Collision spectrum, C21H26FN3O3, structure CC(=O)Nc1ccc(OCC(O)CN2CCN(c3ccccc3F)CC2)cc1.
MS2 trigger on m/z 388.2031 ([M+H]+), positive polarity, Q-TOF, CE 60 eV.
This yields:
- S (30-100%): 122.041, 138.072, 150.072, 178.090
- M (5-30%): 70.065, 77.039, 91.054, 94.066, 95.029, 108.045, 109.045, 114.092, 117.058, 118.065, 120.081, 124.056, 136.056, 163.067, 191.098, 193.113
Ion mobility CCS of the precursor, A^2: 197.5
